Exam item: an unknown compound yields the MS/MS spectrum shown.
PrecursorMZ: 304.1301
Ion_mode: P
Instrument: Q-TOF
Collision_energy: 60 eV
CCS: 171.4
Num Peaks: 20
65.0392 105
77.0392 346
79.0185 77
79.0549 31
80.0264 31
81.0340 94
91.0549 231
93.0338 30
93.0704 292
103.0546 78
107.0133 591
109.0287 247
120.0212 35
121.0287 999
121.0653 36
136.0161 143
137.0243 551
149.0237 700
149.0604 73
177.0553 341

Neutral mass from [M+H]+: 304.1301 - 1.0073 = 303.1228 Da.
With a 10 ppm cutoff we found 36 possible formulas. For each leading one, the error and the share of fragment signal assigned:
C15H17N3O4 +3.0 ppm, 100%
C10H18ClN7O2 +5.8 ppm, 100%
C9H18N7O3P +6.4 ppm, 100%
Candidate C15H17N3O4 preferred (+3.0 ppm, RDBE 9); candidates such as C10H18ClN7O2 achieve the same coverage only with more heteroatom kinds.
Key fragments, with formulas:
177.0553 C10H9O3+, loss of C5H9N3O
149.0237 C8H5O3+, loss of C7H13N3O
137.0243 C7H5O3+, loss of C8H13N3O
121.0287 C7H5O2+, loss of C8H13N3O2
109.0287 C6H5O2+, loss of C9H13N3O2
107.0133 C6H3O2+, loss of C9H15N3O2
93.0704 C7H9+, loss of C8H9N3O4
91.0549 C7H7+, loss of C8H11N3O4
77.0392 C6H5+, loss of C9H13N3O4; phenyl
Assign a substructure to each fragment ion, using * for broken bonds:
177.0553 *C(=O)c1ccc2c(c1)OCCCO2
Everything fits Cc1nc(CN(C)C(=O)c2ccc3c(c2)OCCCO3)no1, a C15H17N3O4 molecule.
